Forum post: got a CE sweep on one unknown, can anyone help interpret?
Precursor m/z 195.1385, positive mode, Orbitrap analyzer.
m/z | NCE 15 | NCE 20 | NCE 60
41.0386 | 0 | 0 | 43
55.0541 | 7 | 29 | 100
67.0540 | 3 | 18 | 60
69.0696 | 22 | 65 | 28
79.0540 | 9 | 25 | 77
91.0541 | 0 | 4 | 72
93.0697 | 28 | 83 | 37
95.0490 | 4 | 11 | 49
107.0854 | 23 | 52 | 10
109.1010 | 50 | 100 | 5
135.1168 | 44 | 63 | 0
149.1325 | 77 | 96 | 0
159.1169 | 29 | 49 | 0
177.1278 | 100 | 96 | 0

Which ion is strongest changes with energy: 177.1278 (C12H17O+) at the low end, 55.0541 (C4H7+) at the high end.
Adduct	[M+H-H2O]+
Formula	C12H20O3
Smiles	CC(C)(O)CCCCCC1C=CC(=O)O1
Name	5-(6-Methyl-6-hydroxyheptyl)furan-2(5H)-one
